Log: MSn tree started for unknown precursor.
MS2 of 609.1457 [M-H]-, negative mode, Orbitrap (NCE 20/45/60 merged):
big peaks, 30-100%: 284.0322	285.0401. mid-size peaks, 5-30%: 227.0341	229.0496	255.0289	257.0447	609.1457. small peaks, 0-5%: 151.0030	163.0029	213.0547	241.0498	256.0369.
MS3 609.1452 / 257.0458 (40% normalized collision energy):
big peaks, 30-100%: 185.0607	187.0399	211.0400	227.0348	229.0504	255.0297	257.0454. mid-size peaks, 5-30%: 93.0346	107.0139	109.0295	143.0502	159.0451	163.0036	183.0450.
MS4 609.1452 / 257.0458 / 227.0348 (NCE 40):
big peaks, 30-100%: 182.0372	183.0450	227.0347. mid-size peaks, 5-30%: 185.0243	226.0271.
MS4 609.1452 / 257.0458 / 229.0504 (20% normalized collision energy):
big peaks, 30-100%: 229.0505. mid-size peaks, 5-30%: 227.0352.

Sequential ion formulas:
C27H29O16-, minus C13H20O11 gives C14H9O5-, minus CH2O gives C13H7O4-
C27H29O16-, minus C13H20O11 gives C14H9O5-, minus CO gives C13H9O4-
formula: C27H30O16
smiles: O=c1c(OC2OC(COC3OC(CO)C(O)C(O)C3O)C(O)C(O)C2O)c(-c2ccc(O)cc2)oc2cc(O)cc(O)c12
name: Kaempferol 3-O-gentiobioside
